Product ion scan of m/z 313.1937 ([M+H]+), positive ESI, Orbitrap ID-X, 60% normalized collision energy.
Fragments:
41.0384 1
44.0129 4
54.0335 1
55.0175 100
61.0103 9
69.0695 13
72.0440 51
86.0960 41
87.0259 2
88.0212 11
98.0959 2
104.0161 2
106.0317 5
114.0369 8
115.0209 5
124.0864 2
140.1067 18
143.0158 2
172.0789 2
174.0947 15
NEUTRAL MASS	312.1871
FRAGMENTS	174.0947 C8H16NOS+, 140.1067 C8H14NO+, 86.0960 C5H12N+, 72.0440 C3H6NO+, 55.0175 C3H3O+
FORMULA	C16H28N2O2S
RDBE	4
SMILES	C1CCCC1NC(=O)CCSCCC(=O)NC1CCCC1
